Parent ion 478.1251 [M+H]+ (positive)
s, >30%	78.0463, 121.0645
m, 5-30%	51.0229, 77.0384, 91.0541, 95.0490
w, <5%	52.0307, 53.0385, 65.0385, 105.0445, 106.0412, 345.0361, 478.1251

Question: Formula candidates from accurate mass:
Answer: C25H23N3O3S2 (-0.5 ppm), C28H19F4NS (+0.8 ppm), C21H27F3NO2PS2 (+1.1 ppm); 181 CHNOPSFCl formulas within 5 ppm
Question: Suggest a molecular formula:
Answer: C25H23N3O3S2
Question: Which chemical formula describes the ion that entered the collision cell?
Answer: C25H24N3O3S2+
Question: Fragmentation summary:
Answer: 121.0645 C8H9O+, 95.0490 C6H7O+, 91.0541 C7H7+, 78.0463 C6H6+, 77.0384 C6H5+
Question: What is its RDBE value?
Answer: 16
Question: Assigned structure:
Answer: COc1ccc(Cn2c(SCC(=O)N3CCCc4ccccc43)nc3ccsc3c2=O)cc1
Question: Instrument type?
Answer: Orbitrap ID-X, MSn scans merged into one pseudo-MS2
Question: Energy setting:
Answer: NCE 15/20/40/60 merged
